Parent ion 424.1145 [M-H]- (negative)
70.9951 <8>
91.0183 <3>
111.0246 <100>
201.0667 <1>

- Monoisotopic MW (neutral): 425.1209
- Which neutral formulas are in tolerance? C22H20FN3O3S (+2.0 ppm), C18H24F4NO2PS (+3.8 ppm), C22H15N7O3 (-4.4 ppm), C11H17F6N7O4 (-6.7 ppm), C16H18F2N7O3P (+9.6 ppm); 214 CHNOPSFCl formulas within 10 ppm
- Molecular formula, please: C22H20FN3O3S
- Formula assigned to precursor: C22H19FN3O3S-
- Which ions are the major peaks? 111.0246 C6H4FO-; 91.0183 C6H3O-
- Total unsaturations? 14
- What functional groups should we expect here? amide, lactam, benzene ring, thiazole, aryl fluoride
- SMILES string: Cc1nc(COc2ccc(F)cc2)sc1C(=O)Nc1ccccc1N1CCCC1=O
- Instrument: Bruker timsTOF Pro 2
- CE: 60 eV
- CCS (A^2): 215.9
